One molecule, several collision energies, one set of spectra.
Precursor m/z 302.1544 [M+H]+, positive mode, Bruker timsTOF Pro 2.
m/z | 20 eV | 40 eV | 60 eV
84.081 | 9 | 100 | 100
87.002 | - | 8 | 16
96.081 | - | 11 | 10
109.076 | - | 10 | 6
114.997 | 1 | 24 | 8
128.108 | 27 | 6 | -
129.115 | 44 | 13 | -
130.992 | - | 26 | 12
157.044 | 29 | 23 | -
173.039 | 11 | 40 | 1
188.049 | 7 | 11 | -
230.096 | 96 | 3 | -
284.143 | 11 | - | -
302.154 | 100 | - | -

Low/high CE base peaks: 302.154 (C13H24N3O3S+) / 84.081 (C5H10N+).
fragments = 284.143 C13H22N3O2S+, 230.096 C9H16N3O2S+, 188.049 C6H10N3O2S+, 173.039 C6H9N2O2S+, 157.044 C6H9N2OS+, 130.992 C3H3N2O2S+, 129.115 C7H15NO+, 128.108 C7H14NO+
formula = C13H23N3O3S
name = 2,2,6-trimethyl-4-{[1-(propan-2-yl)-1H-imidazol-4-yl]sulfonyl}morpholine
smiles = CC1CN(S(=O)(=O)c2cn(C(C)C)cn2)CC(C)(C)O1
